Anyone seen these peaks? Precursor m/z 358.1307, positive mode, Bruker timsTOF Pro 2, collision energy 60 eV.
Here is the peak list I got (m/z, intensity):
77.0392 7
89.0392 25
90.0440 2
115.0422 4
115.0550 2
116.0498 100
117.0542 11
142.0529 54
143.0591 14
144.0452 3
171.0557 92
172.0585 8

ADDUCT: [M+H]+
FORMULA: C20H15N5O2
SMILES: O=C(Nc1ccc(Oc2ncccn2)cc1)c1ccn(-c2ccccc2)n1
